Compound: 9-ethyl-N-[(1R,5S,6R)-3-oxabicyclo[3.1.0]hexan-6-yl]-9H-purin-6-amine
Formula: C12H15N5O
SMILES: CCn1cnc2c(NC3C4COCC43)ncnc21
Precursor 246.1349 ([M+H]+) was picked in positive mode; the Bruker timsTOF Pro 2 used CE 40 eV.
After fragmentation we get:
strong (>30%): 188.093 [C9H10N5+] 176.094 [C8H10N5+] 171.067 [C9H7N4+] 148.062 [C6H6N5+] 119.036 [C5H3N4+] 83.049 [C5H7O+]
medium (5-30%): 216.125 [C11H14N5+] 201.101 173.071 161.082 [C8H9N4+] 147.067 [C7H7N4+] 121.051 [C5H5N4+]
Collision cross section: 156.8
